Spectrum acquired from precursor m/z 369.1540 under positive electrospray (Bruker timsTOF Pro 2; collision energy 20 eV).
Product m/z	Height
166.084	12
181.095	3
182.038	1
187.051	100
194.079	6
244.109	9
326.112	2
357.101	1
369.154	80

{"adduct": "[M+H]+", "neutral_mass": "368.1460", "formula": "C17H19F3N4O2", "precursor_ion": "C17H20F3N4O2+", "name": "1-[4-(5-methyl-1,3,4-oxadiazol-2-yl)benzoyl]-4-(2,2,2-trifluoroethyl)-1,4-diazepane", "smiles": "o1c(C)nnc1-c1ccc(C(=O)N2CCCN(CC(F)(F)F)CC2)cc1"}
